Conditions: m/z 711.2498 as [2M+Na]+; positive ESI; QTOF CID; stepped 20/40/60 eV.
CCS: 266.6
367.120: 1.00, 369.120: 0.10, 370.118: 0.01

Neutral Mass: 344.1307
Formula: C17H20N4O2S
Fragments: 367.120 C17H20N4NaO2S+
